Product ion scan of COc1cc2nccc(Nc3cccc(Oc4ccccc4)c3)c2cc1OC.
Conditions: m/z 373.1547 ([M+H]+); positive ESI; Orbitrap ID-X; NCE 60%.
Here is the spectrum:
299.1193 5 C20H15N2O+
311.1193 8 C21H15N2O+
327.1139 14 C21H15N2O2+
328.1216 3 C21H16N2O2+
329.1294 26 C21H17N2O2+
339.1141 8 C22H15N2O2+
357.1244 100 C22H17N2O3+
373.1560 6 C23H21N2O3+
